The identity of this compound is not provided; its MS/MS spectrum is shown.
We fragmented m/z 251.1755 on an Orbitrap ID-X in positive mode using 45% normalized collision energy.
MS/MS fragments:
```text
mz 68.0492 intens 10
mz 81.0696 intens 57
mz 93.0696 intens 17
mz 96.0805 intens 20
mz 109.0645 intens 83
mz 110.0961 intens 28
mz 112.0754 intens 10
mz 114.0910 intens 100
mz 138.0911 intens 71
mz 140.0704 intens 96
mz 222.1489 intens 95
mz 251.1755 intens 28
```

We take [M+H]+, so the intact neutral weighs 251.1755 - 1.0073 = 250.1682 Da.
Q: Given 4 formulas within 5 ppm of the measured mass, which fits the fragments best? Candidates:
C14H22N2O2 +0.4 ppm, 84%
C7H22N8S -2.4 ppm, 36%
C11H23FN2O3 -4.2 ppm, 33%
Annotation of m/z 114.0910 as C6H12NO+ requires C14H22N2O2; C7H22N8S cannot supply it.
Top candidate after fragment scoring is C14H22N2O2 at +0.4 ppm with RDBE 5.
Given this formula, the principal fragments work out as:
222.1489 C13H20NO2+, loss of CH3N
140.0704 C7H10NO2+, loss of C7H13N
138.0911 C8H12NO+, loss of C6H11NO
114.0910 C6H12NO+, loss of C8H11NO
110.0961 C7H12N+, loss of C7H11NO2
109.0645 C7H9O+, loss of C7H14N2O
96.0805 C6H10N+, loss of C8H13NO2
93.0696 C7H9+, loss of C7H14N2O2
81.0696 C6H9+, loss of C8H14N2O2
Give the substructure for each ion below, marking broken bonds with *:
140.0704 *C(=O)N1CC2CCC(C1)O2
138.0911 *C(=O)C1CC12CCNCC2
114.0910 *N1CC2CCC(C1)O2
110.0961 *C1CC12CCNCC2
Formula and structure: C14H22N2O2; O=C(C1CC12CCNCC2)N1CC2CCC(C1)O2
